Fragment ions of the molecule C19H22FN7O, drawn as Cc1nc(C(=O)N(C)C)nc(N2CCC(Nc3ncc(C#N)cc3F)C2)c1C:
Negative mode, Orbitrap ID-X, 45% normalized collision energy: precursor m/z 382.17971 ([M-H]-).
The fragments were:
x <- c(91.02963, 116.02486, 129.04527, 135.03581, 136.03104, 149.05142, 156.05605, 165.11383, 174.04666, 176.06220, 193.10872, 219.12444)
RelativeIntensity <- c(0.094, 0.055, 0.154, 0.505, 0.586, 0.059, 1.000, 0.057, 0.094, 0.674, 0.335, 0.071)
label <- c("C5H3N2-", "C6H2N3-", "C8H5N2-", "C7H4FN2-", "C6H3FN3-", "C8H6FN2-", "C9H6N3-", "C8H13N4-", "C9H5FN3-", "C9H7FN3-", "C9H13N4O-", "C11H15N4O-")
